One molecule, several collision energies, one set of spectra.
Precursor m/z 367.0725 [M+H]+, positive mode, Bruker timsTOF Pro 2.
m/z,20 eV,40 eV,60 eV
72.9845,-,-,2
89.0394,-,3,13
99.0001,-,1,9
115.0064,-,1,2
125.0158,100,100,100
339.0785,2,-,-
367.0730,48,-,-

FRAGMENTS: 125.0158 C7H6Cl+; 89.0394 C7H5+
FORMULA: C16H16Cl2N4O2
SMILES: C(C(=O)N1CCN(Cc2ccc(Cl)cc2)C(=O)C1)n1cc(Cl)cn1
